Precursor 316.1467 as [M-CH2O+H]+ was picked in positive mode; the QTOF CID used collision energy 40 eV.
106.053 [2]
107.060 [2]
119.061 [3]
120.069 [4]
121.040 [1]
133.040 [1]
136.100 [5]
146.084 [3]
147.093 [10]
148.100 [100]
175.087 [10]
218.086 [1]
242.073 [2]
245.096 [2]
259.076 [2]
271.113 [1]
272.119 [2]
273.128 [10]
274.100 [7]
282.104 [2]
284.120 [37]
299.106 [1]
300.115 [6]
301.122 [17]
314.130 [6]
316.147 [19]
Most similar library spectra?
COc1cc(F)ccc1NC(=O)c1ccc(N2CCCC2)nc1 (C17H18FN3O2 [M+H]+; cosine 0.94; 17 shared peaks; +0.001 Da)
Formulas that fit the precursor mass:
C18H23N3O2S (-3.2 ppm), C13H20F5N3O2 (+7.0 ppm), C13H18F3N7O (-7.3 ppm); 58 CHNOPSFCl formulas within 10 ppm
Neutral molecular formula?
C18H23N3O2S
What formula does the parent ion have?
C17H22N3OS+
Main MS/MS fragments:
301.122 C16H19N3OS+, 284.120 C16H18N3S+, 148.100 C9H12N2+
Structure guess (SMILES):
CN1CCN(Cc2cccc(NS(=O)(=O)c3ccccc3)c2)CC1
